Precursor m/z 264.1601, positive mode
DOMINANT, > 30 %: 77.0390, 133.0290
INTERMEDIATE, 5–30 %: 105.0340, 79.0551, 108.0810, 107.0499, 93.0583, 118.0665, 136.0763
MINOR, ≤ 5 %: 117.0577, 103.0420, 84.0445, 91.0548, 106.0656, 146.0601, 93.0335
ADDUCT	[M+H]+
CANDIDATE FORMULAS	C8H21N7OS (0.0 ppm), C15H21NO3 (+2.6 ppm), C13H23F2NS (+3.4 ppm), C13H18FN5 (-6.8 ppm), C8H18FN7O2 (+8.4 ppm); 8 CHNOPSFCl formulas within 10 ppm
FORMULA	C15H21NO3
SMILES	CN(C(=O)c1ccc(O)c(CO)c1)C1CCCCC1
INSTRUMENT	Bruker timsTOF Pro 2
COLLISION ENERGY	60 eV
